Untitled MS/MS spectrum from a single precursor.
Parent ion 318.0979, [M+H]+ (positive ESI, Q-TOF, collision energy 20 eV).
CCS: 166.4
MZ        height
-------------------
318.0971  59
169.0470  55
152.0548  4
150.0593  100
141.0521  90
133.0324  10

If [M+H]+ is correct, the neutral compound is 318.0979 - 1.0073 = 317.0906 Da.
formula_candidates=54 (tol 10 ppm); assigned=C14H17F2NO3S; error=+2.8 ppm; rdbe=6
Annotated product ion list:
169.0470 C9H7F2O+, loss of C5H11NO2S
150.0593 C5H12NO2S+, loss of C9H6F2O
141.0521 C8H7F2+, loss of C6H11NO3S
133.0324 C5H9O2S+, loss of C9H9F2NO
Portions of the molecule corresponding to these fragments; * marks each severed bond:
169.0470 *C(=O)CCc1cc(F)ccc1F
150.0593 *NCC1CCS(=O)(=O)C1
141.0521 *CCc1cc(F)ccc1F
133.0324 *CC1CCS(=O)(=O)C1
Result: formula C14H17F2NO3S, SMILES C1C(CNC(=O)CCc2cc(F)ccc2F)CCS1(=O)=O
